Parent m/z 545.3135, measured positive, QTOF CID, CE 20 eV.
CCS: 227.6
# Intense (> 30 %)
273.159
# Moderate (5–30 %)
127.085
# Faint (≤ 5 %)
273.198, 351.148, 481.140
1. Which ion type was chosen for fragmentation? [2M+H]+
2. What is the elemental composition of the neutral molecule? C16H20N2O2
3. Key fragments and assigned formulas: 273.159 C16H21N2O2+, 127.085 C6H11N2O+
4. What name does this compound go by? 1-[1-(3,7-dimethyl-1-benzofuran-2-carbonyl)pyrrolidin-3-yl]methanamine
5. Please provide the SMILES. c12oc(C(=O)N3CCC(CN)C3)c(C)c1cccc2C
